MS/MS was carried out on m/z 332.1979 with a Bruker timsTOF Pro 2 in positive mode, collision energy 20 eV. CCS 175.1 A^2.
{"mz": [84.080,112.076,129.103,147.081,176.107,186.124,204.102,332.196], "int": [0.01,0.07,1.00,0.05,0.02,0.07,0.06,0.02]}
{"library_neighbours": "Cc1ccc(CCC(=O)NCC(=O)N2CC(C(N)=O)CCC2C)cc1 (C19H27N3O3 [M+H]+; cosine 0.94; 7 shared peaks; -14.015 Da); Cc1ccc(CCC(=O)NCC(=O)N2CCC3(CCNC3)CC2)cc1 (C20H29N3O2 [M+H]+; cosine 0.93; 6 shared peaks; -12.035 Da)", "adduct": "[M+H]+", "candidate_formulas": "C18H25N3O3 (+3.1 ppm), C15H29ClF3NO (+5.0 ppm), C15H26F5NO (-8.6 ppm); 24 CHNOPSFCl formulas within 10 ppm", "formula": "C18H25N3O3", "precursor_ion": "C18H26N3O3+", "rdbe": "8", "smiles": "Cc1ccc(CCC(=O)NCC(=O)N2CCCC(C(N)=O)C2)cc1"}
